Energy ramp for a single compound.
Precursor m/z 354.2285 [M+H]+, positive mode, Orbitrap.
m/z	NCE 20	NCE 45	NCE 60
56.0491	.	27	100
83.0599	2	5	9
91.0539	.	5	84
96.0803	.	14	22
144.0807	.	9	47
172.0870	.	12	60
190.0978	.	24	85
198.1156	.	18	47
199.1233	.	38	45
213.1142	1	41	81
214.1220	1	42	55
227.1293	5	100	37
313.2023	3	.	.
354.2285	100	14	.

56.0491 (C3H6N+) becomes the base peak at high energy, while 354.2285 (C20H28N5O+) holds that role at low energy.
{"formula": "C20H27N5O", "smiles": "CC1CCCCN1C(=O)CN1CCn2c(Cc3ccccc3)nnc2C1"}
